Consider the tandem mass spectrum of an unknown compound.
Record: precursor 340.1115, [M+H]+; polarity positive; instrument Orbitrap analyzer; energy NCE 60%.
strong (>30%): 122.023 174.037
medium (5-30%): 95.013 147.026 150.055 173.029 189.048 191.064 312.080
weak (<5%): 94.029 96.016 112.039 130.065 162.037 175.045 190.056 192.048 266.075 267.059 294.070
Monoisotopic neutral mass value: 339.1041. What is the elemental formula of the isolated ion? C18H18N3O2S+. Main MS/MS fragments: 191.064 C10H11N2S+, 174.037 C10H8NS+, 173.029 C10H7NS+, 150.055 C8H8NO2+, 122.023 C6H4NO2+. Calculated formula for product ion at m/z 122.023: C6H4NO2+. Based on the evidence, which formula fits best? C18H17N3O2S. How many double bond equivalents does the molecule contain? 12. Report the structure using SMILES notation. CCOc1ccc(C(=O)NCc2cncc(-c3cccs3)c2)cn1.
